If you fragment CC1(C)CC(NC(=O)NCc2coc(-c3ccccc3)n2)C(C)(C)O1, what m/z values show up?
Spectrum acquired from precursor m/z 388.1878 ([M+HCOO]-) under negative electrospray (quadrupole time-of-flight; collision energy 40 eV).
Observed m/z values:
199.0502 14
173.0721 100
171.0550 19
144.0479 5
119.0499 5
CCS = 205.5
